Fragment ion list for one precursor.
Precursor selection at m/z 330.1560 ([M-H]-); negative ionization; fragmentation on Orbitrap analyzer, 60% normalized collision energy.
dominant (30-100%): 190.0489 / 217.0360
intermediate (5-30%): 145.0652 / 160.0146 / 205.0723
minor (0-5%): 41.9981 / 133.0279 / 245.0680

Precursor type [M-H]-; M(neutral) = 330.1560 + 1.0073 = 331.1633 Da.
Got 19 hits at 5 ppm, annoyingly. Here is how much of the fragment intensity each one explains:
C10H22N9O2P -0.4 ppm, 77%
C16H29NO2S2 -2.1 ppm, 68%
C9H26FN7OS2 +2.6 ppm, 76%
C16H21N5O3 -3.5 ppm, 99%
Note: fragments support C16H21N5O3 best. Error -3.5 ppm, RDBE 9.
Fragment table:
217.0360 C9H5N4O3-, loss of C7H15N
205.0723 C9H9N4O2-, loss of C7H11NO
190.0489 C8H6N4O2-, loss of C8H14NO
41.9981 CNO-, loss of C15H20N4O2; cyanate
Putative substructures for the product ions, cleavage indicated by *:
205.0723 *Nc1cnc2c(c1)c(=O)n(C)c(=O)n2C
Spectrum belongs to N-{1,3-dimethyl-2,4-dioxo-1H,2H,3H,4H-pyrido[2,3-d]pyrimidin-6-yl}-3-(pyrrolidin-3-yl)propanamide (C16H21N5O3); structure given as Cn1c(=O)c2cc(NC(=O)CCC3CCNC3)cnc2n(C)c1=O.
